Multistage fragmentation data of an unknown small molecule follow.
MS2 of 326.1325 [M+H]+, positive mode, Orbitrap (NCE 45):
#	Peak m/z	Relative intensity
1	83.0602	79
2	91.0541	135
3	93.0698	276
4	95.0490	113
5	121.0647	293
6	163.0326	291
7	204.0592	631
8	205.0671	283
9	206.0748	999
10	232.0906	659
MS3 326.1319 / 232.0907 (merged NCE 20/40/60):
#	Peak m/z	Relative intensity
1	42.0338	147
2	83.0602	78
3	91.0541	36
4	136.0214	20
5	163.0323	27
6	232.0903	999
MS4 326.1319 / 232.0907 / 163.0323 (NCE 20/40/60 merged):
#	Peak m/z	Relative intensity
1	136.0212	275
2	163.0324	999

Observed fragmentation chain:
C18H20N3OS+, minus C6H6O gives C12H14N3S+
Top-ranked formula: C18H19N3OS
What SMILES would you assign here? c1cc(C)cc(-n2c(C)nnc2SCCOc2ccccc2)c1
Best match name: 3-methyl-4-(3-methylphenyl)-5-(2-phenoxyethylsulfanyl)-1,2,4-triazole
